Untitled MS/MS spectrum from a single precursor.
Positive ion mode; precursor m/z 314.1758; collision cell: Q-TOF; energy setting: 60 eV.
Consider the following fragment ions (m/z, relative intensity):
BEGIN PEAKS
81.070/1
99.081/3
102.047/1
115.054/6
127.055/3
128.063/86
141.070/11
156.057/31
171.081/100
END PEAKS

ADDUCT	[M+H]+
FORMULA	C19H23NO3
SMILES	COc1ccc2cccc(CC(=O)NC3(C)CCCOC3)c2c1
